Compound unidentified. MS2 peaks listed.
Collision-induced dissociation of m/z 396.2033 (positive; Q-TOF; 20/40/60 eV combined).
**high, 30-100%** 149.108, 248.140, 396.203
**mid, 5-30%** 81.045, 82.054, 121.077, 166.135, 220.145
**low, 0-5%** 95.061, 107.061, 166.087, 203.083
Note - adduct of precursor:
[M+H]+
Molecular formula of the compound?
C21H25N5O3
Which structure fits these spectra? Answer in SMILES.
COc1ccc(-c2noc(CCC(=O)N3CCC(Cc4ncc[nH]4)CC3)n2)cc1
